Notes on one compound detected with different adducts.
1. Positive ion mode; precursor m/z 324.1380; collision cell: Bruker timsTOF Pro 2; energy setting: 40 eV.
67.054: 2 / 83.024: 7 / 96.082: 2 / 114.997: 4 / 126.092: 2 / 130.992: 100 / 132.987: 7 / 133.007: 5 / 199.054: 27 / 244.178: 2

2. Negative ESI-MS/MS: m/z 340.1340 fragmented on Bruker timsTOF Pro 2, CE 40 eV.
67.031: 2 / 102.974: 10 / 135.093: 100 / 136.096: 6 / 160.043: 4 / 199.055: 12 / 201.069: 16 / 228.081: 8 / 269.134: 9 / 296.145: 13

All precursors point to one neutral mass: 341.1413 from 324.1380 as [M+H-H2O]+, 341.1413 from 340.1340 as [M-H]-.
Formula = C15H23N3O4S
Fragments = from the [M+H-H2O]+ precursor, 199.054 C8H11N2O2S+, 133.007 C3H5N2O2S+, 130.992 C3H3N2O2S+, 114.997 C3H3N2OS+
Smiles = O=S(=O)(c1cnn(C2CCCC2)c1)N1CCCC(CC(=O)O)C1
